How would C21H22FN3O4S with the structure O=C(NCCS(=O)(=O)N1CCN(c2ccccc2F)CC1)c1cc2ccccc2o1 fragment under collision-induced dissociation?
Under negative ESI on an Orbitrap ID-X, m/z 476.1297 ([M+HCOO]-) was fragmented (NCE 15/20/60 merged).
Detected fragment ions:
{"mz": [41.9980,44.9977,63.9619,64.9697,120.0120,160.0397,243.0599,250.0165,430.1234], "intensity": [2.2,14.0,41.7,100.0,7.8,2.3,75.5,2.7,83.2]}
